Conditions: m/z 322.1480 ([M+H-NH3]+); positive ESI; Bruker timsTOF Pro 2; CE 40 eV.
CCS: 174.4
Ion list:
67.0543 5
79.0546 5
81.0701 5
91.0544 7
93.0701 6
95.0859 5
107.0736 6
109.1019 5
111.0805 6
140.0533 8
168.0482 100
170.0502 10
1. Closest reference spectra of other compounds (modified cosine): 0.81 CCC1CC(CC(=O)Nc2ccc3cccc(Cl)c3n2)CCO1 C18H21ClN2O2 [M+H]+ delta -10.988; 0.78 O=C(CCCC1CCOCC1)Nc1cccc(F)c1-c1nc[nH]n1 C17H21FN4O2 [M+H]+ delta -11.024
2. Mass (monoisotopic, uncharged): 338.1664
3. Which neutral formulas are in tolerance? C12H21F3N6O2 (-1.6 ppm), C14H24F6O2 (-2.3 ppm), C17H26N2O3S (+2.5 ppm), C11H27N6O2PS (+5.6 ppm), C14H22N6O4 (-8.8 ppm); 43 CHNOPSFCl formulas within 10 ppm
4. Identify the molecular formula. C17H26N2O3S
5. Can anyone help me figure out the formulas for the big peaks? 168.0482 C8H10NOS+, 140.0533 C7H10NS+, 91.0544 C7H7+
6. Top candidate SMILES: CCc1sc(NC(=O)CCCC2CCOCC2)c(C(N)=O)c1C
7. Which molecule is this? 5-ethyl-4-methyl-2-[4-(oxan-4-yl)butanamido]thiophene-3-carboxamide
